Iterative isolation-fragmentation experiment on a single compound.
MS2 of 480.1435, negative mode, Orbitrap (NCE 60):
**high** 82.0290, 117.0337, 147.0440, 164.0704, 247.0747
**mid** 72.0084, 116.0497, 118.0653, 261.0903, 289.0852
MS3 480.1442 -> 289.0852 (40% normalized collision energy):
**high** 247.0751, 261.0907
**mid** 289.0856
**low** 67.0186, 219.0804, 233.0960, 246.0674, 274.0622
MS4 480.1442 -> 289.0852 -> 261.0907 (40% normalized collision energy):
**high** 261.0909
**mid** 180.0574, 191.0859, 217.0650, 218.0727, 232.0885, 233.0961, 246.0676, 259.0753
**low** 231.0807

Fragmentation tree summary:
C29H22NO6- -(C10H9NO3)-> C19H13O3- -(CO)-> C18H13O2-
adduct	[M-H]-
formula	C29H23NO6
smiles	Cc1c(CC(=O)NC(Cc2ccccc2)C(=O)O)c(=O)oc2cc3occ(-c4ccccc4)c3cc12
name	EiM07-29223
